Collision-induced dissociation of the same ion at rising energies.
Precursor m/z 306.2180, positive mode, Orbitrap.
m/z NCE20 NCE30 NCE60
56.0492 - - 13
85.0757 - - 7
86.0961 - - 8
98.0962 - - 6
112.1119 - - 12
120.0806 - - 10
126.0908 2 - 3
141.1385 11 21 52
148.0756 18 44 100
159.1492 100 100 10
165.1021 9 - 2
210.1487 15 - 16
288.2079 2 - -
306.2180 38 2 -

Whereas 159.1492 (C8H19N2O+) is the most intense fragment under gentle conditions, 148.0756 (C9H10NO+) prevails under harsh ones.
Ionization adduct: [M+H]+
What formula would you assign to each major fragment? 159.1492 C8H19N2O+; 148.0756 C9H10NO+; 141.1385 C8H17N2+; 112.1119 C7H14N+; 56.0492 C3H6N+
Elemental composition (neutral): C17H27N3O2
Q: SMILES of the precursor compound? CC(C)(O)CN1CCN(C(=O)c2cc3c([nH]2)CCCC3)CC1
